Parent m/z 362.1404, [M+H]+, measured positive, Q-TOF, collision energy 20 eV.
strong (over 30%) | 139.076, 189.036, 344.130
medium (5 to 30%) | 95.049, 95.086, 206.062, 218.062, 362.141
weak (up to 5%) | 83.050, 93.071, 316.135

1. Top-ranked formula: C19H20FNO5
2. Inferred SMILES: O=C(NCC(C(=O)O)C1CCOCC1)c1ccc(-c2ccc(F)cc2)o1
